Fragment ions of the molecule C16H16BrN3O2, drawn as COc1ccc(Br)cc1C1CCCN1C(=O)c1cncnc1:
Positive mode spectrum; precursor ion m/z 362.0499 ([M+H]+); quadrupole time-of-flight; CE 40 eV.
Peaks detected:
ProductMz|INTENSITY|label
82.0294|0.075|C4H4NO+
107.0249|0.354|C5H3N2O+
109.0403|0.192|C5H5N2O+
117.0703|0.032|C9H9+
132.0573|0.029|C7H6N3+
144.0575|0.089|C8H6N3+
145.0660|0.156|C10H9O+
158.0733|0.088|C9H8N3+
159.0690|0.042|
159.0811|0.114|C11H11O+
160.0891|0.283|C9H10N3+
175.0995|0.042|C11H13NO+
206.9683|0.109|C9H6BrN+
222.9761|0.095|C10H8BrO+
237.9870|0.269|C10H9BrNO+
238.9947|0.514|C10H10BrNO+
254.0182|1.000|C11H13BrNO+
265.9817|0.268|C11H9BrNO2+
292.9925|0.061|
CCS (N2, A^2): 172.9
